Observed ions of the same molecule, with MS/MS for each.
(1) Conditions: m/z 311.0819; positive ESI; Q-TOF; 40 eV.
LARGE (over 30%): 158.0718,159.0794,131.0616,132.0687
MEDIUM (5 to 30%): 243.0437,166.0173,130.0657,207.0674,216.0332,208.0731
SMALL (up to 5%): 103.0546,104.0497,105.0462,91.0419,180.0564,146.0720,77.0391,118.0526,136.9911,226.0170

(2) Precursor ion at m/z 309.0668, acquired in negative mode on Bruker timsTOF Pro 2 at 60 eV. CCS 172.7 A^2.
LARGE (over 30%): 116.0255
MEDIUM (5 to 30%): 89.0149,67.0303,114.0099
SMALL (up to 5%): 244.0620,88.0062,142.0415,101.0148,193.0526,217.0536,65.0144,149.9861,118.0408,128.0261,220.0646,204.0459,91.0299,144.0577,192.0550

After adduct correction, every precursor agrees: 310.0746 from 311.0819 as [M+H]+, 310.0741 from 309.0668 as [M-H]-.
FORMULA: C15H11ClN6
FRAGMENTS: from the [M+H]+ precursor, 243.0437 C12H8ClN4+; 207.0674 C12H7N4+; 166.0173 C7H5ClN3+; 159.0794 C9H9N3+; 158.0718 C9H8N3+
SMILES: N#Cc1cnc(NCc2ccc(-n3cccn3)nc2)c(Cl)c1
